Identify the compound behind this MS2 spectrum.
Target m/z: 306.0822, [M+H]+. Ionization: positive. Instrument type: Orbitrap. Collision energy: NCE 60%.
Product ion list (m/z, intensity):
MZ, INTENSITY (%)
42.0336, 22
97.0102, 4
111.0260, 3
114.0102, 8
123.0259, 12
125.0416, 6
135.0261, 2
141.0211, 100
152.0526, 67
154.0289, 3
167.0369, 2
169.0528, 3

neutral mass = 305.0753
precursor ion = C15H17ClN3S+
fragments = 169.0528 C8H10ClN2+; 152.0526 C8H10NS+; 141.0211 C6H6ClN2+; 125.0416 C7H9S+; 123.0259 C7H7S+; 114.0102 C5H5ClN+; 97.0102 C5H5S+; 42.0336 C2H4N+
formula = C15H16ClN3S
rdbe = 9
groups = tertiary amine, pyridine, thiophene, aryl chloride
smiles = Clc1cnccc1N1CC(N2CCc3sccc3C2)C1
